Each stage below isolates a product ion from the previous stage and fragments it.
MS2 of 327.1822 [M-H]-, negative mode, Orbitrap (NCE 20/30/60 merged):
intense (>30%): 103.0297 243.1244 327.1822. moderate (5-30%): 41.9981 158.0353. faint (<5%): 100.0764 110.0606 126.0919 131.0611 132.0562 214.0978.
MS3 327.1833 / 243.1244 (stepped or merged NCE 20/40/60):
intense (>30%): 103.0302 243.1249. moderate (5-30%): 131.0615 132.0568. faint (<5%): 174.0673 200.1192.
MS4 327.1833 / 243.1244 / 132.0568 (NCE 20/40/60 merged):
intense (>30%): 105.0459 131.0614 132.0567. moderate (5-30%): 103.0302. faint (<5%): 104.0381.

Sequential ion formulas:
C18H23N4O2-, minus C5H8O gives C13H15N4O-, minus C6H9NO gives C7H6N3-
1. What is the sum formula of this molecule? C18H24N4O2
2. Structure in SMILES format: CCC(C)C(=O)N1CCCC(C(=O)NCc2ccnc(C#N)c2)C1
